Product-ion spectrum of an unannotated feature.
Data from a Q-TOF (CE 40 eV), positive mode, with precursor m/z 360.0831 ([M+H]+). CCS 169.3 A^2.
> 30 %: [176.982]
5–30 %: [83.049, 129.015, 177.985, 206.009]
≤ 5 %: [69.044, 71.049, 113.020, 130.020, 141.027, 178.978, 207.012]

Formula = C14H15F2N3O4S
Smiles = Cc1noc(C2OCCC2CNS(=O)(=O)c2ccc(F)cc2F)n1
